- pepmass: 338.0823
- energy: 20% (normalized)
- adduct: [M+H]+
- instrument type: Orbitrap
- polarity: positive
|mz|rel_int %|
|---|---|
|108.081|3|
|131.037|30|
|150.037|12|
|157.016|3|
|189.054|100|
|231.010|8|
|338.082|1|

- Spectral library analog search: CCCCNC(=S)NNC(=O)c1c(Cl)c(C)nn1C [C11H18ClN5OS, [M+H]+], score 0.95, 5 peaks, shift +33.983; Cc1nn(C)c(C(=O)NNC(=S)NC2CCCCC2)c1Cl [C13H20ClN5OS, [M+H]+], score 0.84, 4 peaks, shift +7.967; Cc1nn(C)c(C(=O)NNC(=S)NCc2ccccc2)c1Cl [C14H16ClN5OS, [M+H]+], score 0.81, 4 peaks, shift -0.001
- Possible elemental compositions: C20H8FN5 (-4.0 ppm), C14H16ClN5OS (-4.1 ppm), C8H15ClF3N5O4 (-4.3 ppm); 46 CHNOPSFCl formulas within 5 ppm
- Deduce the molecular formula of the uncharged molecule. C14H16ClN5OS
- MS2 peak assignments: 231.010 C7H8ClN4OS+; 189.054 C6H10ClN4O+; 157.016 C6H6ClN2O+; 150.037 C8H8NS+; 131.037 C5H8ClN2+
- Canonical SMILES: c1cc(C)ccc1NC(=S)NNC(=O)c1c(Cl)c(C)nn1C
